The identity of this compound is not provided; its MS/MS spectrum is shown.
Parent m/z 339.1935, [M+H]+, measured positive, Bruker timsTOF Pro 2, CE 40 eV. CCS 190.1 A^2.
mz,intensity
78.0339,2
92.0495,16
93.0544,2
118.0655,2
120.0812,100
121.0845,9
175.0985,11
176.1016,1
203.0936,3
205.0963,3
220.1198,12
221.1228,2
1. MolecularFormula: C18H22N6O
2. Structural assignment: O=C(NC(CC)c1ccccn1)c1cc(C(C)(C)C)n2ncnc2n1
3. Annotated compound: 7-tert-butyl-N-[(1S)-1-(pyridin-2-yl)propyl]-[1,2,4]triazolo[1,5-a]pyrimidine-5-carboxamide
